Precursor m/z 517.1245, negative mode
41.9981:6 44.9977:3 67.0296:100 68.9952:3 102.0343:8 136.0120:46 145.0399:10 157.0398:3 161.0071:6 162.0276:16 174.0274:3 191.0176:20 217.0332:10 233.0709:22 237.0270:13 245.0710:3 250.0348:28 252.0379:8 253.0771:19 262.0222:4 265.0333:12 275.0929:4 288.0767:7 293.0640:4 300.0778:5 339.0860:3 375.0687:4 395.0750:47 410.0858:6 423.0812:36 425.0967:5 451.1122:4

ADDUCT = [M+HCOO]-
NEUTRAL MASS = 472.1271
CANDIDATE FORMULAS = C22H16F4N6O2 (-1.7 ppm), C17H19F3N8O3S (+2.1 ppm), C18H33Cl2F3O2S2 (+2.5 ppm), C15H22F6N2O8 (-3.7 ppm); 203 CHNOPSFCl formulas within 5 ppm
FORMULA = C22H16F4N6O2
FRAGMENTS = 451.1122 C22H14F3N6O2-, 300.0778 C18H10N3O2-, 41.9981 CNO-
NAME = Fluzoparib
SMILES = O=C(c1cc(Cc2n[nH]c(=O)c3ccccc23)ccc1F)N1CCn2nc(C(F)(F)F)nc2C1
INSTRUMENT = Orbitrap ID-X
COLLISION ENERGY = NCE 60
